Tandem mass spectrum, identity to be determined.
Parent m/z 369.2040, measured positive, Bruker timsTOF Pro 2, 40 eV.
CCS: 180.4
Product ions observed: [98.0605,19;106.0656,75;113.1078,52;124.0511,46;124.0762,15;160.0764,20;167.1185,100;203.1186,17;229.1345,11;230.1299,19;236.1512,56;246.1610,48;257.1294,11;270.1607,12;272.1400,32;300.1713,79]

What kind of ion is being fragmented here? [M+H]+
Annotate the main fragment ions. 300.1713 C17H22N3O2+, 236.1512 C11H18N5O+, 167.1185 C9H15N2O+, 113.1078 C6H13N2+, 106.0656 C7H8N+
Anyone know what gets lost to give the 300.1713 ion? C2H3N3
MolecularFormula: C19H24N6O2
SMILES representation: O=C(CCn1cncn1)N1CCN(C2CCN(c3ccccc3)C2=O)CC1
Chemical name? 1-phenyl-3-{4-[3-(1H-1,2,4-triazol-1-yl)propanoyl]piperazin-1-yl}pyrrolidin-2-one
